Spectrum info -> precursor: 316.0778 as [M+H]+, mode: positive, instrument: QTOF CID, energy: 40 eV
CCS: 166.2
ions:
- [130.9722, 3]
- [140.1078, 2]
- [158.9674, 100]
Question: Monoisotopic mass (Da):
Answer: 315.0696
Question: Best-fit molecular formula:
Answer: C14H18ClNO3S
Question: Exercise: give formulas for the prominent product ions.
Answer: 158.9674 C6H4ClOS+
Question: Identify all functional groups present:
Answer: carboxylic acid, amide, piperidine, thiophene, aryl chloride
Question: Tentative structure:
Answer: Cc1csc(C(=O)N2CCCCC2CCC(=O)O)c1Cl
